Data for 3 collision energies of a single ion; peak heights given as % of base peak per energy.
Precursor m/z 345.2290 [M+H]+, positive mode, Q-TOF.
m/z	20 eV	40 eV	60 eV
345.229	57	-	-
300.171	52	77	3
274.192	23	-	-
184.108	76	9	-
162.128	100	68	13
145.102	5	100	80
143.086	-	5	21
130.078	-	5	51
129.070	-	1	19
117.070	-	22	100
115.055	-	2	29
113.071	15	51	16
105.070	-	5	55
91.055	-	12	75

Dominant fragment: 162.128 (C11H16N+) at low energy, 117.070 (C9H9+) at high energy.
1. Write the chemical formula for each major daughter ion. 300.171 C17H22N3O2+, 274.192 C16H24N3O+, 184.108 C8H14N3O2+, 162.128 C11H16N+, 145.102 C11H13+, 143.086 C11H11+, 130.078 C10H10+, 129.070 C10H9+
2. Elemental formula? C19H28N4O2
3. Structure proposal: CCNC(=O)N1CCC(NC(=O)N2Cc3ccccc3C(C)(C)C2)C1
